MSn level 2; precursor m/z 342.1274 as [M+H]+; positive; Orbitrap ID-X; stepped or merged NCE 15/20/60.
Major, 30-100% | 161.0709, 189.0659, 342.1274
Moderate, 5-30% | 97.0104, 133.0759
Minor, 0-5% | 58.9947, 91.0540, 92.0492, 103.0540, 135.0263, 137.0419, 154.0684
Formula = C18H19N3O2S
Groups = amide, benzene ring, pyrrolidine, thiophene, imidazole
Smiles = Cn1c(=O)n(CC(=O)N2CCCC2c2ccsc2)c2ccccc21
